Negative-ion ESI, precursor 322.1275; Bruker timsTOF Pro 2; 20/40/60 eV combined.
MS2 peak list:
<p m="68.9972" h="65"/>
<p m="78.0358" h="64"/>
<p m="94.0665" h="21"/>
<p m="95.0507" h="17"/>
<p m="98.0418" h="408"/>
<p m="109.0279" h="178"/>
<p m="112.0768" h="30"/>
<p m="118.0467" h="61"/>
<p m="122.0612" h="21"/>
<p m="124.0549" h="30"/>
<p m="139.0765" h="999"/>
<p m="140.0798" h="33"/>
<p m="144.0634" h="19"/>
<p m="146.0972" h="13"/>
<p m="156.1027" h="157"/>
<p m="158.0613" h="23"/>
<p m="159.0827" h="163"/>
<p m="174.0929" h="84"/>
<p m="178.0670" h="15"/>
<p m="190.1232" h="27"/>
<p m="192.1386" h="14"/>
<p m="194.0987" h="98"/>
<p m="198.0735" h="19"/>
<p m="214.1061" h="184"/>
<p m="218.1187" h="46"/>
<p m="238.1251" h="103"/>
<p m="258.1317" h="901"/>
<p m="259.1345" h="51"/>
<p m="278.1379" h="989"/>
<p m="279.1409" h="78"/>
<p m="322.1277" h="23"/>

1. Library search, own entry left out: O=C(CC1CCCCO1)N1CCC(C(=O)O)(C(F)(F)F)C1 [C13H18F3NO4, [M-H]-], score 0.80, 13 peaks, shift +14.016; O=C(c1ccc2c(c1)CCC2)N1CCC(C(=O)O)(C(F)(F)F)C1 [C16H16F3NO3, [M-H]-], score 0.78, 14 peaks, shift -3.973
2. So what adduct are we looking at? [M-H]-
3. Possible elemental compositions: C14H20F3NO4 (+1.0 ppm), C13H18FN7S (+6.0 ppm), C10H16F3N7O2 (+9.3 ppm); 37 CHNOPSFCl formulas within 10 ppm
4. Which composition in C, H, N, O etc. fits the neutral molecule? C14H20F3NO4
5. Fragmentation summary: 278.1379 C13H19F3NO2-, 258.1317 C13H18F2NO2-, 139.0765 C8H11O2-
6. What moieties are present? carboxylic acid, amide, pyrrolidine, trifluoromethyl
7. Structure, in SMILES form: CC1OC(C)C(C(=O)N2CCC(C(=O)O)(C(F)(F)F)C2)C1C
